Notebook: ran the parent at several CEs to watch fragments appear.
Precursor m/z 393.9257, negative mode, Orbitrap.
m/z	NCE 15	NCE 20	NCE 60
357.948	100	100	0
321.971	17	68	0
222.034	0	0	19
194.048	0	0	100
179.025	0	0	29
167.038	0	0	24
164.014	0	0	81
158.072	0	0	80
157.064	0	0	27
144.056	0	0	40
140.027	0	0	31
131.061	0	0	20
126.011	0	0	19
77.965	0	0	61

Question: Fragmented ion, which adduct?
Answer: [M+Cl]-
Question: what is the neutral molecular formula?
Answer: C9H11Cl2N3O4S2
Question: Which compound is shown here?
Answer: methyclothiazide
Question: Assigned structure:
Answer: CN1C(CCl)Nc2cc(Cl)c(S(N)(=O)=O)cc2S1(=O)=O
